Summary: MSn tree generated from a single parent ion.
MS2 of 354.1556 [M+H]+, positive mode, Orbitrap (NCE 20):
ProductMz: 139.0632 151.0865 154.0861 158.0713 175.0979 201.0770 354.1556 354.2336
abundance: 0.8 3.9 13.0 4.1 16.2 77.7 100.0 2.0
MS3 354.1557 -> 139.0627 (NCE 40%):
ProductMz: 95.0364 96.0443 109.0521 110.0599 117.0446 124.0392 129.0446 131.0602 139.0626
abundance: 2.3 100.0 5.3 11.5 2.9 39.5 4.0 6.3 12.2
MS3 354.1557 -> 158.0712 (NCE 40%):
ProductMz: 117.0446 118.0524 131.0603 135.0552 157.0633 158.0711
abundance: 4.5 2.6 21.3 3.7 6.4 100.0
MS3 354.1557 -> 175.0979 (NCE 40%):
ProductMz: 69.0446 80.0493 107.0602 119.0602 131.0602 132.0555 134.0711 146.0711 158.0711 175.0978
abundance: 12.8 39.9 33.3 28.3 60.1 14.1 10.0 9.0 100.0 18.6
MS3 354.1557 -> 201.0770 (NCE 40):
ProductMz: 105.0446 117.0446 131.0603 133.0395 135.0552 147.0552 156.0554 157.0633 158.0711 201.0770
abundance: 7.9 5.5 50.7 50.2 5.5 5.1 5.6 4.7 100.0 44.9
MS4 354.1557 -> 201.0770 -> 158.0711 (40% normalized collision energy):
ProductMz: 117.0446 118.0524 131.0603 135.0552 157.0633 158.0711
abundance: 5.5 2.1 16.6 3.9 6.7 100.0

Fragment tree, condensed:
C18H20N5O3+ -(C11H11N4O)-> C7H9NO2+
C18H20N5O3+ -(C9H12N2O3)-> C9H8N3+
C18H20N5O3+ -(C9H9NO3)-> C9H11N4+
C18H20N5O3+ -(C8H11NO2)-> C10H9N4O+ -(CHNO)-> C9H8N3+
- What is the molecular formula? C18H19N5O3
- Which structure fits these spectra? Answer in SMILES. COc1ccc(OC)c(NC(=O)NCc2cccnc2-n2ccnc2)c1
